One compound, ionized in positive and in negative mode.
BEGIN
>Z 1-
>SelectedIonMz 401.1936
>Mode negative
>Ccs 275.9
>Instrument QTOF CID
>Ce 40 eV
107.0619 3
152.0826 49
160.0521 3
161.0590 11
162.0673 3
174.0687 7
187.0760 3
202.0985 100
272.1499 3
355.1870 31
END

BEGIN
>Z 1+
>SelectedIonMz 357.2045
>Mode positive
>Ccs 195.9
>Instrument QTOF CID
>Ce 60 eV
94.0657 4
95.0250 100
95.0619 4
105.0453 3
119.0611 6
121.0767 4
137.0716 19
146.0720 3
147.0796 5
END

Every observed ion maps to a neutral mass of 356.1954 from 401.1936 as [M+HCOO]-; 356.1972 from 357.2045 as [M+H]+.
State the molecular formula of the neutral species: C18H24N6O2
Main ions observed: from the [M+HCOO]- precursor, 355.1870 C18H23N6O2-; 202.0985 C11H12N3O-; 174.0687 C9H8N3O-; 152.0826 C7H10N3O-
Suggested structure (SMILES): C1(NC(=O)c2cnn(CCC)c2)CC(=O)N(C2CC2)C1c1ccnn1C
Assigned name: N-[(2R,3R)-1-cyclopropyl-2-(1-methyl-1H-pyrazol-5-yl)-5-oxopyrrolidin-3-yl]-1-propyl-1H-pyrazole-4-carboxamide
